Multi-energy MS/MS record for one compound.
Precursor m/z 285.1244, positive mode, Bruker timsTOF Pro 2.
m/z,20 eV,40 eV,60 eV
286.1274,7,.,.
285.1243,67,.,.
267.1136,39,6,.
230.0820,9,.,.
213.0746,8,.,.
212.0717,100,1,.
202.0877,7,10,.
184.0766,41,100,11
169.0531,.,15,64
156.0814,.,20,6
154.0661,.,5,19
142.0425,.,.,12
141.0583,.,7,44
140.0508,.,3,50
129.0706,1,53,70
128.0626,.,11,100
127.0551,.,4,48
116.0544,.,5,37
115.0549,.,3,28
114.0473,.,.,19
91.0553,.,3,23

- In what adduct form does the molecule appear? [M+H-CH3OH]+
- Annotated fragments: 267.1136 C16H15N2O2+; 212.0717 C13H10NO2+; 184.0766 C12H10NO+; 169.0531 C11H7NO+; 156.0814 C11H10N+; 154.0661 C11H8N+; 141.0583 C10H7N+; 140.0508 C10H6N+
- Provide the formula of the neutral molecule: C17H20N2O4
- Inferred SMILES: COC(CNC(=O)c1ccc(Oc2cccc(C)c2)cn1)OC
